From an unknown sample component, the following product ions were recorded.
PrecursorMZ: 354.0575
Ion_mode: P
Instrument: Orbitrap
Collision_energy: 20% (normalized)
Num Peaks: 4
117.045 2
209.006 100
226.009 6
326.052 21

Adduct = [M+H]+
Neutral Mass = 353.0502
Precursor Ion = C17H13ClN5S+
Fragments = 209.006 C10H8ClNS+
Formula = C17H12ClN5S
Rdbe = 14
Groups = benzene ring, pyridine, aryl chloride
Smiles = Cc1cc(Sc2nnnn2-c2ccccc2)nc2ccc(Cl)cc12
